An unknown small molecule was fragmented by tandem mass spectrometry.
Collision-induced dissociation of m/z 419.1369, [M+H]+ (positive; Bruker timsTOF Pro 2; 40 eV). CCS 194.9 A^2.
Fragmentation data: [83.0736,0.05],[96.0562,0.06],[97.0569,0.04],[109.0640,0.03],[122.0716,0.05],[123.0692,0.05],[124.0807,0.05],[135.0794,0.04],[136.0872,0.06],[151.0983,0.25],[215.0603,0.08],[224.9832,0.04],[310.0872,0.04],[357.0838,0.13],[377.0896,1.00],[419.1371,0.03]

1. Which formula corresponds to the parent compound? C17H21F3N4O3S
2. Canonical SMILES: CC(C)n1cnnc1C1CCCN(S(=O)(=O)c2ccc(OC(F)F)c(F)c2)C1
3. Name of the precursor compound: 1-[4-(difluoromethoxy)-3-fluorobenzenesulfonyl]-3-[4-(propan-2-yl)-4H-1,2,4-triazol-3-yl]piperidine
